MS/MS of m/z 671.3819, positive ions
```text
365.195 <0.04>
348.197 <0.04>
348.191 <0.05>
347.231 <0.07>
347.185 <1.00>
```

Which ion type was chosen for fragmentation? [2M+Na]+
Assigned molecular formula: C19H24N4O
What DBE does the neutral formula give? 10
Instrument: Bruker timsTOF Pro 2
Which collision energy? 20/40/60 eV combined
CCS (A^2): 258.1
